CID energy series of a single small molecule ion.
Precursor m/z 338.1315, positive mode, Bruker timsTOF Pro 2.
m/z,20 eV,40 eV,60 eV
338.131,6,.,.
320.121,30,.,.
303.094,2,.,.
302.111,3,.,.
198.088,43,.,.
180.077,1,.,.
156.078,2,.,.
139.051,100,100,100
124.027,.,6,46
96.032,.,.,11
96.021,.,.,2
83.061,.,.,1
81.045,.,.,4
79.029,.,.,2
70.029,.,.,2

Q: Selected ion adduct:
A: [M+H]+
Q: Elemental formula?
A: C16H17F2N3O3
Q: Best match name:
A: 5-(3,4-difluorophenyl)-1-(5-methoxy-1-methyl-1H-pyrazole-3-carbonyl)pyrrolidin-3-ol
Q: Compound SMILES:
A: COc1cc(C(=O)N2CC(O)CC2c2ccc(F)c(F)c2)nn1C
